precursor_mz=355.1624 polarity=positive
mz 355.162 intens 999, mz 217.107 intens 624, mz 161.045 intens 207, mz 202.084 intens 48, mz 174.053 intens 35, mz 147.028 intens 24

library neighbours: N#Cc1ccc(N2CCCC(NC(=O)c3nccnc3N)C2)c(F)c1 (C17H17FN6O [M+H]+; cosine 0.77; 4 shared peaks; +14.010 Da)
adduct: [M+Na]+
candidate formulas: C15H28ClF3O2 (+0.6 ppm), C13H25ClN6O2 (+1.3 ppm), C18H24N2O4 (-1.3 ppm), C19H25FN2S (+2.8 ppm), C17H27F2O2P (+4.5 ppm); 20 CHNOPSFCl formulas within 5 ppm
formula: C18H24N2O4
precursor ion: C18H24N2NaO4+
fragments: 217.107 C11H16NNaO2+; 202.084 C10H13NNaO2+; 174.053 C8H9NNaO2+; 161.045 C7H8NNaO2+
groups: amide; pyridine; furan
smiles: O=C(COc1c(C)n(CCC(C)C)ccc1=O)NCc1ccco1
instrument: Orbitrap ID-X
collision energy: NCE 20/45/60 merged
